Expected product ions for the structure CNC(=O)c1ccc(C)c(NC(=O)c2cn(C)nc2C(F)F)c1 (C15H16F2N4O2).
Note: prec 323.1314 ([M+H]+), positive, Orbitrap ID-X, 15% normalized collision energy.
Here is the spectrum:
283.1189 [100] 292.0894 [12] 303.1254 [25] 323.1314 [9]
